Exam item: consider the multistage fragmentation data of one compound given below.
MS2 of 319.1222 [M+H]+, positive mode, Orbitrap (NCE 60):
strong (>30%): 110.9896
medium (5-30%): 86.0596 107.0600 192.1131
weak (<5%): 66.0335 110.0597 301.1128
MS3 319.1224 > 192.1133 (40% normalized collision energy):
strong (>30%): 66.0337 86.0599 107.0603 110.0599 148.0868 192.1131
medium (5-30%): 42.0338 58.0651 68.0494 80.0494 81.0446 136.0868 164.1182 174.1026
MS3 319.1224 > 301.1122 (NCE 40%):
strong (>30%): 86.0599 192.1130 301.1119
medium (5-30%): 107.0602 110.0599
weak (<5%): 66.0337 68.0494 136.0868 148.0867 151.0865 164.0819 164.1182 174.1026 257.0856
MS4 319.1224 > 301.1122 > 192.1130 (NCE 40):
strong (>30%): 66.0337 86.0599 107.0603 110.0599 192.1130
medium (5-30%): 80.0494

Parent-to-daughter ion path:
C15H19N4O2S+ -(C5H5NOS)-> C10H14N3O+
C15H19N4O2S+ -(H2O)-> C15H17N4OS+ -(C5H3NS)-> C10H14N3O+
{"formula": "C15H18N4O2S", "smiles": "N1(c2cc(C)nc(CNC(=O)c3cccs3)n2)CCOCC1"}
